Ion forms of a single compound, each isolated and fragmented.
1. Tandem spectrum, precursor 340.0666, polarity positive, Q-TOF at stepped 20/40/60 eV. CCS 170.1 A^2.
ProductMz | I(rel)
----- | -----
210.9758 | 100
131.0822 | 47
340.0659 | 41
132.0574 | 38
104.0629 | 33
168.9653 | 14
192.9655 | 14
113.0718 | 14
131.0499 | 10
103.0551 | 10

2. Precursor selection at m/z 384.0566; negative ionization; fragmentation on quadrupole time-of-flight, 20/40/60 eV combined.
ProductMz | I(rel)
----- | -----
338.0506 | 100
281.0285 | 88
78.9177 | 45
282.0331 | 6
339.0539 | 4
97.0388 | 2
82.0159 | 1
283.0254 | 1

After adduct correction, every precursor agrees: 339.0593 from 340.0666 as [M+H]+; 339.0584 from 384.0566 as [M+HCOO]-.
formula	C14H18BrN3O2
fragments	from the [M+H]+ precursor, 210.9758 C9H8BrO+, 192.9655 C9H6Br+, 168.9653 C7H6Br+, 113.0718 C5H9N2O+, 104.0629 C8H8+
smiles	CCc1ccc(Br)cc1C(=O)N1CC(NC(=O)NC)C1
